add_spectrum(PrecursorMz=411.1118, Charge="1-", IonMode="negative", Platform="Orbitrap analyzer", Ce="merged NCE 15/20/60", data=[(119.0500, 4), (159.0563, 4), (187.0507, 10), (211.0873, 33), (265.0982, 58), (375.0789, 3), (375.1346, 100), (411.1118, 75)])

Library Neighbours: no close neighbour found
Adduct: [M+Cl]-
Neutral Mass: 376.1423
Formula: C22H20N2O4
Fragments: 375.1346 C22H19N2O4-; 265.0982 C16H13N2O2-; 211.0873 C13H11N2O-; 159.0563 C9H7N2O-; 119.0500 C8H7O-
Smiles: O=C(Nc1cccc(NC(=O)C2C3CC4OC(=O)C2C4C3)c1)c1ccccc1
Name: 2-oxo-N-{3-[(phenylcarbonyl)amino]phenyl}hexahydro-2H-3,5-methanocyclopenta[b]furan-7-carboxamide
